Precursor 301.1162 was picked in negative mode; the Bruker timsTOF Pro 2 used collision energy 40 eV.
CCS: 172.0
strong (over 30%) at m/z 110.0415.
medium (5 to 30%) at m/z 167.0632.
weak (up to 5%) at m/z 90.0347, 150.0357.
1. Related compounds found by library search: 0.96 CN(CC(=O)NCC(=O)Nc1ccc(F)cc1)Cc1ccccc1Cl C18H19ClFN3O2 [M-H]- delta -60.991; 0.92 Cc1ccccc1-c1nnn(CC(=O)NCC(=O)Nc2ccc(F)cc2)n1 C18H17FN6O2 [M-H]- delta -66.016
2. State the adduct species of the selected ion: [M-H]-
3. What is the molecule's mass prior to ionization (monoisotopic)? 302.1231
4. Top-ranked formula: C17H16F2N2O
5. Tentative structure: O=C(CNC1CCc2ccc(F)cc21)Nc1ccc(F)cc1
